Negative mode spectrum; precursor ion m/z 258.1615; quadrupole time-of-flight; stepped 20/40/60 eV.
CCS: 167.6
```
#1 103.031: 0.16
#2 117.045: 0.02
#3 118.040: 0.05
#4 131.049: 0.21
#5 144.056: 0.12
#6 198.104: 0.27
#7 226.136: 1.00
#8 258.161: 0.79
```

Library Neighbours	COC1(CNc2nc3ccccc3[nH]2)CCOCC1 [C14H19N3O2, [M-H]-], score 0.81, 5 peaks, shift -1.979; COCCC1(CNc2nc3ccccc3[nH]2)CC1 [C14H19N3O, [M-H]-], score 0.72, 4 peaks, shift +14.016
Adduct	[M-H]-
Candidate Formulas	C15H21N3O (+1.2 ppm), C12H22FN3O2 (-3.2 ppm), C14H26ClNO (-5.8 ppm), C10H21F4N3 (+6.2 ppm), C8H18FN9 (+7.2 ppm); 6 CHNOPSFCl formulas within 10 ppm
Formula	C15H21N3O
Fragments	226.136 C14H16N3-; 198.104 C12H12N3-; 144.056 C8H6N3-; 118.040 C6H4N3-; 103.031 C6H3N2-
Smiles	COCCC1(CNc2ccc(C#N)nc2)CCCC1
